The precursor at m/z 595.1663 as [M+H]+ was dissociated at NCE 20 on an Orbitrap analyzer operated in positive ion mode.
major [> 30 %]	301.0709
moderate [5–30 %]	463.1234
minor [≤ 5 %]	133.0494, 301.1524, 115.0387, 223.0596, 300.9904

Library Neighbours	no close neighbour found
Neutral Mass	594.1585
Formula	C27H30O15
Precursor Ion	C27H31O15+
Class	Coumarin glycosides
Smiles	COc1cc(OC2OC(COC3OCC(O)(CO)C3O)C(O)C(O)C2O)c2c(-c3ccc(O)c(O)c3)cc(=O)oc2c1
Main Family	Rubiaceae
